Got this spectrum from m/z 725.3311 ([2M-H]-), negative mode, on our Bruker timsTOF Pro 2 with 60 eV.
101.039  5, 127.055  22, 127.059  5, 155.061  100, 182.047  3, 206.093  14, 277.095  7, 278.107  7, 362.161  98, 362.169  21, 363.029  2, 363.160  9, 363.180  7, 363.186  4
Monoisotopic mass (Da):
363.1695
Write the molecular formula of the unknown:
C20H21N5O2
Ring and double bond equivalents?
13
Deduced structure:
Cc1c(NC(=O)c2cnnc(-c3ccccc3)c2)cnn1C1CCOCC1
